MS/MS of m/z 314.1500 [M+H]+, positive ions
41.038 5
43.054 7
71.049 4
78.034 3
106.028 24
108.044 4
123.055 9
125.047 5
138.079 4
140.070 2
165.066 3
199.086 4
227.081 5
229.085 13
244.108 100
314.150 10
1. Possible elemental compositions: C17H19N3O3 (+0.3 ppm), C10H19N9OS (-1.9 ppm), C12H22F3N3OS (-2.7 ppm), C12H19F4N3O2 (+4.4 ppm); 17 CHNOPSFCl formulas within 5 ppm
2. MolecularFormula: C17H19N3O3
3. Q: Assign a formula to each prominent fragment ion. 244.108 C13H14N3O2+; 227.081 C13H11N2O2+; 199.086 C12H11N2O+; 123.055 C6H7N2O+; 106.028 C6H4NO+; 71.049 C4H7O+; 43.054 C3H7+; 41.038 C3H5+
4. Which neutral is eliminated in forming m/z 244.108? C4H6O
5. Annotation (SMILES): COc1cc(NC(=O)c2cccnc2)ccc1NC(=O)C(C)C
6. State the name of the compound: N-[4-(isobutyrylamino)-3-methoxyphenyl]nicotinamide
7. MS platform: Orbitrap ID-X
8. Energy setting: NCE 20/30/60 merged
